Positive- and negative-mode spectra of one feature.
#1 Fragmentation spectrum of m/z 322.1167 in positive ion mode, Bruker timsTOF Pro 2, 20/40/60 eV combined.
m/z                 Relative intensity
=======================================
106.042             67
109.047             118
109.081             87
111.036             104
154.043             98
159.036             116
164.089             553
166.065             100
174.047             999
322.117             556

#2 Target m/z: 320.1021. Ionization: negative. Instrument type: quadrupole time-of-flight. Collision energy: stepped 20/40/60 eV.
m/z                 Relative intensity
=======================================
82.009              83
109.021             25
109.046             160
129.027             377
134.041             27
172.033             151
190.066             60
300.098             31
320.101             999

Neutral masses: 321.1094 from 322.1167 as [M+H]+, 321.1094 from 320.1021 as [M-H]-.
formula: C16H14F3N3O
fragments: from the [M+H]+ precursor, 174.047 C6H6F2N3O+; 159.036 C6H5F2N2O+; 154.043 C6H5FN3O+; 111.036 C5H4FN2+
smiles: O=C(NC1CCCc2cc(F)ccc21)c1cc(C(F)F)ncn1
name: 6-(difluoromethyl)-N-(6-fluoro-1,2,3,4-tetrahydronaphthalen-1-yl)pyrimidine-4-carboxamide
